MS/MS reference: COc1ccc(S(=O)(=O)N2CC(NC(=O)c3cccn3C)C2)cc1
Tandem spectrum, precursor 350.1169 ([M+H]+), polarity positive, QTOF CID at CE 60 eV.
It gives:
major [over 30%]: [108.0450 [C6H6NO+]; 77.0396 [C6H5+]; 92.0263; 94.0657]
moderate [5 to 30%]: [123.0445; 107.0499 [C7H7O+]; 80.0504 [C5H6N+]; 121.0767 [C7H9N2+]]
Collision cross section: 179.3
